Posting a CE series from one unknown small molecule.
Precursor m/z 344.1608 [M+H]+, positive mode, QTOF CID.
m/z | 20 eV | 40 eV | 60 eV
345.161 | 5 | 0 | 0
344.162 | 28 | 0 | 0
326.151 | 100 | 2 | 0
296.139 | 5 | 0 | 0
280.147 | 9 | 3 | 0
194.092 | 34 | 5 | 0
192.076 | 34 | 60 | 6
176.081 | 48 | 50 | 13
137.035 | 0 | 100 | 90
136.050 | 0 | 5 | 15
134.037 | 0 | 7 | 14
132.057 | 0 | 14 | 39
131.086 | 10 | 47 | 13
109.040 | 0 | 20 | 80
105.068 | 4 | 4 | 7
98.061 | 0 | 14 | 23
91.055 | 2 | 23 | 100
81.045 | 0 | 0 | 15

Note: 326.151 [C18H20N3O3+] is the top peak at low CE, replaced by 91.055 [C7H7+] once the energy is high.
- Note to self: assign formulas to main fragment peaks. 326.151 C18H20N3O3+, 194.092 C9H12N3O2+, 192.076 C9H10N3O2+, 176.081 C9H10N3O+, 137.035 C6H5N2O2+, 136.050 C6H6N3O+, 134.037 C6H4N3O+, 132.057 C7H6N3+
- Candidate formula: C18H21N3O4
- Structure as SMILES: Cn1ncc(C(=O)O)c1C(=O)N1CCOC(CCc2ccccc2)C1
